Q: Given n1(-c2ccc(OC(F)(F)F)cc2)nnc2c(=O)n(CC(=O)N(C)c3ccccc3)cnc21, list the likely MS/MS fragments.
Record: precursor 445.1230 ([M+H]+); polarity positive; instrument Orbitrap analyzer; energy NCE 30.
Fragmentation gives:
Large: [282.049 328.065 338.049 445.123]
Medium: [227.043 252.038 254.053 255.037 270.049 300.059 310.055]
Small: [253.022]
